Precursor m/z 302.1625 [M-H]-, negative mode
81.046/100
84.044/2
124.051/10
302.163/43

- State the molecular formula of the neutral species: C15H21N5O2
- Elemental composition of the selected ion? C15H20N5O2-
- Calculate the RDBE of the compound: 8
- Structure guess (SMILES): Cc1nc(C(=O)NCC2CCCOC2c2nccn2C)c[nH]1
- Instrument: Bruker timsTOF Pro 2
- Collision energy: 40 eV
- Collision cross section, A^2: 174.1
